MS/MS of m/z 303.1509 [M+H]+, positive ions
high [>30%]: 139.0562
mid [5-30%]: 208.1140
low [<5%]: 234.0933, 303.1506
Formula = C17H19FN2O2
Groups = methoxy, tertiary amine, benzene ring, pyridine, pyrrolidine, aryl fluoride
Smiles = COc1ccc(CN2CCC(Oc3ccncc3)C2)cc1F
Instrument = Bruker timsTOF Pro 2
Collision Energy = 20 eV
Ccs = 172.1
